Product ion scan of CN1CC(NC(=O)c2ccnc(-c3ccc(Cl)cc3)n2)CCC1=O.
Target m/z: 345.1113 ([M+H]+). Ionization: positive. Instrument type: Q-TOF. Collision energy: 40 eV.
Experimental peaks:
189.0223 : 100 <C10H6ClN2+>
112.0765 : 29 <C6H10NO+>
327.1020 : 19 <C17H16ClN4O+>
283.0752 : 18 <C15H12ClN4+>
84.0819 : 9 <C5H10N+>
268.0643 : 7 <C15H11ClN3+>
272.0596 : 7 <C14H11ClN3O+>
314.0703 : 6 <C16H13ClN3O2+>
191.0374 : 6 <C10H8ClN2+>
256.0636 : 5 <C14H11ClN3+>
270.0796 : 5 <C15H13ClN3+>
Collision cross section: 189.3
